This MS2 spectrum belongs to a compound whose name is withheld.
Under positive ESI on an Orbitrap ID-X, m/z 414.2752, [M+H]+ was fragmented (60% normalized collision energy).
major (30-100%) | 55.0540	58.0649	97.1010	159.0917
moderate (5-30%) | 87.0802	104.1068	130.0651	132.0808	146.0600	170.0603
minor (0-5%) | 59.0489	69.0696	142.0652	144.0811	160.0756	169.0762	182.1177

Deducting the [M+H]+ adduct from the precursor gives 414.2752 - 1.0073 = 413.2679 Da.
22 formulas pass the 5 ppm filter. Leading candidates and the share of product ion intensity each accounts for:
C24H35N3O3 +0.2 ppm, 100%
C17H35N9OS -1.5 ppm, 96%
C18H36N7O2P +2.7 ppm, 96%
C17H32FN9O2 +3.9 ppm, 96%
C24H35N3O3 accounts for the largest share of fragment intensity and is selected (+0.2 ppm, RDBE 9).
Candidate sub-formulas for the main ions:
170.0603 C11H8NO+, loss of C13H28N2O2
159.0917 C10H11N2+, loss of C14H25NO3; tryptophan immonium
132.0808 C9H10N+, loss of C15H26N2O3
130.0651 C9H8N+, loss of C15H28N2O3; indolylmethyl (quinolinium)
104.1068 C5H14NO+, loss of C19H22N2O2
97.1010 C7H13+, loss of C17H23N3O3
87.0802 C5H11O+, loss of C19H25N3O2
58.0649 C3H8N+, loss of C21H28N2O3
55.0540 C4H7+, loss of C20H29N3O3
Fragment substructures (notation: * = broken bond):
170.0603 *C(=O)C(*)Cc1c[nH]c2ccccc12
159.0917 *NC(*)Cc1c[nH]c2ccccc12
132.0808 *Cc1c[nH]c2ccccc12
130.0651 *Cc1c[nH]c2ccccc12
Compound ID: N-(3-ETHOXYPROPYL)-3-(1H-INDOL-3-YL)-2-[(4-METHYLCYCLOHEXYL)FORMAMIDO]PROPANAMIDE; molecular formula C24H35N3O3; SMILES CCOCCCNC(=O)C(Cc1c[nH]c2ccccc12)NC(=O)C1CCC(C)CC1
Chemical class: Amino acids, peptides, and analogues
